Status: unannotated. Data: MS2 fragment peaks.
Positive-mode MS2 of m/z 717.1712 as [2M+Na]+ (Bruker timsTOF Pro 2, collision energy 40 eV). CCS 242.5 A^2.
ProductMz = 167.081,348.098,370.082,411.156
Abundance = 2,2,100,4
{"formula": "C14H16F3N3O2S", "smiles": "O=C1C(Sc2ccc(C(F)(F)F)nn2)CCN1C1CCOCC1"}
